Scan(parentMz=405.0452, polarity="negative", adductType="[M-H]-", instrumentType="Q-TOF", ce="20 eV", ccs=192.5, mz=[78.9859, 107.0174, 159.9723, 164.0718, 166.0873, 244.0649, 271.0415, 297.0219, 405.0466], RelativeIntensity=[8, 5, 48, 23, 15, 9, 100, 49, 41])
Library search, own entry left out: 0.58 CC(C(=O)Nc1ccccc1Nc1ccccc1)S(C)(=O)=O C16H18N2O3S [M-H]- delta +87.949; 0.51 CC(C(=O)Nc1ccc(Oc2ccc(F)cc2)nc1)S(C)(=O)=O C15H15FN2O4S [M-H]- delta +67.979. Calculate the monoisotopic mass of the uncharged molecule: 406.0521. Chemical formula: C16H20Cl2N2O4S. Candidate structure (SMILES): CC(C(=O)N1CCCCC1C(=O)Nc1ccc(Cl)c(Cl)c1)S(C)(=O)=O.
